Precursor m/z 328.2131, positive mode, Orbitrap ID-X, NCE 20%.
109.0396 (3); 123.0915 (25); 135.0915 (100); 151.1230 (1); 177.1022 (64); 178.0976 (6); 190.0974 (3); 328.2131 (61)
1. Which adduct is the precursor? [M+H]+
2. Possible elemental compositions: C18H25N5O (-0.3 ppm), C10H27ClFN9 (-1.1 ppm), C10H29N7O3S (+1.7 ppm), C17H29NO5 (+3.8 ppm), C15H31F2NO2S (+4.5 ppm); 9 CHNOPSFCl formulas within 5 ppm
3. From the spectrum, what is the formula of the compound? C18H25N5O
4. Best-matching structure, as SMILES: c1(N(C)C)cccnc1CNC(=O)c1cnn(C2CCCC2)c1C
